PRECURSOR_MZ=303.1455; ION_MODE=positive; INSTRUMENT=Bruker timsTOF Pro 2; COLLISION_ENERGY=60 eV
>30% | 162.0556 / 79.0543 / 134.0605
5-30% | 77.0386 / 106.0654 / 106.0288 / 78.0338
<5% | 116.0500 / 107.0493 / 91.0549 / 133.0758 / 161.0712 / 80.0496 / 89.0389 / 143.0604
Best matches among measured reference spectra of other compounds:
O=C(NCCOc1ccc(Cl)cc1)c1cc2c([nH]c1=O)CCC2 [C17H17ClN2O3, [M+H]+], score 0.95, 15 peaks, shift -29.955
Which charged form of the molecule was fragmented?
[M+H]+
Molecular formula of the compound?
C15H18N4O3
Which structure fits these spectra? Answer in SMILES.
Cc1noc(C(C)(C)NC(=O)c2cc3c([nH]c2=O)CCC3)n1
